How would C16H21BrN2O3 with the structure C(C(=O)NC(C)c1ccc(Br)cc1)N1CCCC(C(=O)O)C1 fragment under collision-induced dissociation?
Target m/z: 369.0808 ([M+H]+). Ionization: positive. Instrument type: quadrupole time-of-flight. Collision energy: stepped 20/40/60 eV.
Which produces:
99.045: I = 13 C5H7O2+ / 104.062: I = 48 C8H8+ / 124.076: I = 19 C7H10NO+ / 142.087: I = 100 C7H12NO2+ / 152.071: I = 13 C8H10NO2+ / 182.981: I = 55 C8H8Br+ / 187.108: I = 26 C8H15N2O3+ / 369.081: I = 52 C16H22BrN2O3+.
CCS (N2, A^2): 185.3
